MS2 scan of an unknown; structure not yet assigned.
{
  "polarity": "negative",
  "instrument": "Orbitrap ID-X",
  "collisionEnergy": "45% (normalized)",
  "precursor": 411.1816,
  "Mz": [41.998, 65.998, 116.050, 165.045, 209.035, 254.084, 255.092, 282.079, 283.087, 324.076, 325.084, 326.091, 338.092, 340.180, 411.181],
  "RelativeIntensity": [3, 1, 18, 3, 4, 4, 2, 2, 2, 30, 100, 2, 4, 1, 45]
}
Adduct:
[M-H]-
Diagnostic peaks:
41.998 = cyanate
MolecularFormula:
C25H24N4O2
Degree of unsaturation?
16
Resolved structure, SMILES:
CN(C)CCCn1cc(C2=C(c3c[nH]c4ccccc34)C(=O)NC2=O)c2ccccc21
Compound:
bisindolylmaleimide i
